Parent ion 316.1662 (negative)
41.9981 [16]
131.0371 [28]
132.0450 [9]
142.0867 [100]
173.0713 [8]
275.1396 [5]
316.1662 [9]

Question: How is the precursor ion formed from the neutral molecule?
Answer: [M-H]-
Question: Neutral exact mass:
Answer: 317.1739
Question: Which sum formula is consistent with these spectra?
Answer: C17H23N3O3
Question: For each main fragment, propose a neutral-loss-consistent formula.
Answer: 173.0713 C10H9N2O-, 142.0867 C7H12NO2-, 41.9981 CNO-
Question: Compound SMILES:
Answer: Cc1noc(-c2ccccc2)c1NC(=O)NC(C)(C)C(C)(C)O
Question: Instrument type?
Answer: Orbitrap ID-X
Question: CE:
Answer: NCE 20/30/60 merged
